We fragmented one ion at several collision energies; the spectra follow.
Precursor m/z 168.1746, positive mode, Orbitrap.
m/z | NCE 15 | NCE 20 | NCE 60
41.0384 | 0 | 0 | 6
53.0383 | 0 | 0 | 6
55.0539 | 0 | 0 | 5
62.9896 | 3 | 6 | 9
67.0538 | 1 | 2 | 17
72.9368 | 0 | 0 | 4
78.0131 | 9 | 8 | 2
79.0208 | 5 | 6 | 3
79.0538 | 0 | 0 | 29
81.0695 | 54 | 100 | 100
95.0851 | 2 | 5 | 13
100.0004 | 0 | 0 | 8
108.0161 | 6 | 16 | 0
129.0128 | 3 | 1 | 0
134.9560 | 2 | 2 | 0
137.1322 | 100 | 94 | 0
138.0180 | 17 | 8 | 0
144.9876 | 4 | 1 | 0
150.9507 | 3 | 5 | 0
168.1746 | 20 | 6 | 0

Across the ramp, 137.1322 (C10H17+) is the base peak at the low end and 81.0695 (C6H9+) at the high end.
Precursor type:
[M+H]+
Major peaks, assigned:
137.1322 C10H17+, 95.0851 C7H11+, 81.0695 C6H9+, 79.0538 C6H7+, 67.0538 C5H7+
Suggest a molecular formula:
C11H21N
What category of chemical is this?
Monoterpenoids
Candidate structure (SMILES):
CNC1(C)C2CCC(C2)C1(C)C
Which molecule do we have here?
N,2,3,3-tetramethylbicyclo[2.2.1]heptan-2-amine
